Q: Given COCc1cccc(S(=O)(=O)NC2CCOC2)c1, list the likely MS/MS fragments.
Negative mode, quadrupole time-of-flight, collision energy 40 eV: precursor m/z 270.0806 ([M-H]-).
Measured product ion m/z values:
strong (>30%): 121.0652 [C8H9O-] 185.0282 [C8H9O3S-]
medium (5-30%): 107.0489 [C7H7O-] 136.0782 149.0626 155.0114 169.0204 [C7H7NO2S-] 270.0817 [C12H16NO4S-]
weak (<5%): 137.0047
Ion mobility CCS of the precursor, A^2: 173.9
